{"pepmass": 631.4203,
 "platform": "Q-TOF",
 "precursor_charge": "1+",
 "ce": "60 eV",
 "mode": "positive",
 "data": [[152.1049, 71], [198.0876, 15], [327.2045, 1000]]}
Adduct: [2M+Na]+
Determine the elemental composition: C18H28N2O2
What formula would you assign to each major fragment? 327.2045 C18H28N2NaO2+; 152.1049 C7H15NNaO+
Double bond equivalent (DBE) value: 6
Please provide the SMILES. CCOCC1CCN(C(=O)NCc2c(C)cc(C)cc2C)C1
